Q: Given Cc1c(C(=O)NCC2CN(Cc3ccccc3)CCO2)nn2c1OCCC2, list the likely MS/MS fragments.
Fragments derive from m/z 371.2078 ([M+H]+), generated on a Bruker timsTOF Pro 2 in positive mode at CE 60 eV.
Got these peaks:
80.0134 | 9 C4H2NO+ / 82.0292 | 3 C4H4NO+ / 91.0546 | 60 C7H7+ / 109.0401 | 10 C5H5N2O+ / 137.0352 | 7 C6H5N2O2+ / 165.0666 | 100 C8H9N2O2+
